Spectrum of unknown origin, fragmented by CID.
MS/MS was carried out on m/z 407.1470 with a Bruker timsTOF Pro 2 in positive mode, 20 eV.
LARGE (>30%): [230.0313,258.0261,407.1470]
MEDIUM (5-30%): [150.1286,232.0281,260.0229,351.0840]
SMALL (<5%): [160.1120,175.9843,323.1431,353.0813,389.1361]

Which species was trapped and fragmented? [M+H]+. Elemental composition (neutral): C20H26N2O3S2. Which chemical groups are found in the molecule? amide, sulfonamide, benzene ring, piperidine, thiophene. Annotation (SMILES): CCC(C)c1ccccc1NC(=O)C1CCCN(S(=O)(=O)c2cccs2)C1.
